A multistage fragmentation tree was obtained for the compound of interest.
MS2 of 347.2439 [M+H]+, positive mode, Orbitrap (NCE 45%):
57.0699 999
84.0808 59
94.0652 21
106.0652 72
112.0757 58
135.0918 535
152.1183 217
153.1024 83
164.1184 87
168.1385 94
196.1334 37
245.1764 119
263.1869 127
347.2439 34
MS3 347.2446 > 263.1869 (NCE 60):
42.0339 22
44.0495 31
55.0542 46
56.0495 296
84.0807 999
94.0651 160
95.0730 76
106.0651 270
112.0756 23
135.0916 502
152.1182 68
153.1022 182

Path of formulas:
C19H31N4O2+ -(C5H8O)-> C14H23N4O+
FORMULA: C19H30N4O2
NAME: N-{[6-(dimethylamino)pyridin-2-yl]methyl}-1-(2,2-dimethylpropanoyl)piperidine-3-carboxamide
SMILES: CN(C)c1cccc(CNC(=O)C2CCCN(C(=O)C(C)(C)C)C2)n1
